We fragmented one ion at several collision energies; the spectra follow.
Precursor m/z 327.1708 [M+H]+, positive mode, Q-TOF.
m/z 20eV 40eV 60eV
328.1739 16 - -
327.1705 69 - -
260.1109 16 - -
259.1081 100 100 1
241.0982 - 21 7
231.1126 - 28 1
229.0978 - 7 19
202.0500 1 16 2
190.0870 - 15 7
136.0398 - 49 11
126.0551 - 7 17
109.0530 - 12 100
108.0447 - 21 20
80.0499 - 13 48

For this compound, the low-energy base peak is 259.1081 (C14H15N2O3+) and the high-energy base peak is 109.0530 (C6H7NO+).
1. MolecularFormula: C19H22N2O3
2. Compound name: N-[3-(cyclopentyloxy)-2-methylphenyl]-1-methyl-2-oxo-1,2-dihydropyridine-4-carboxamide
3. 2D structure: c1(NC(=O)c2ccn(C)c(=O)c2)cccc(OC2CCCC2)c1C
